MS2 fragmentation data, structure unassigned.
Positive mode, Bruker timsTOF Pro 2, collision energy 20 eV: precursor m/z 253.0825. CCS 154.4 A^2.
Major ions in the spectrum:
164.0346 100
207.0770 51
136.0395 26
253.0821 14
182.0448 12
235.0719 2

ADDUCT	[M+H]+
FORMULA	C11H12N2O5
GROUPS	carboxylic acid, amide, pyridine
SMILES	CC(NC(=O)c1ccc2c(n1)OCCO2)C(=O)O
NAME	(2S)-2-({2H,3H-[1,4]dioxino[2,3-b]pyridin-6-yl}formamido)propanoic acid
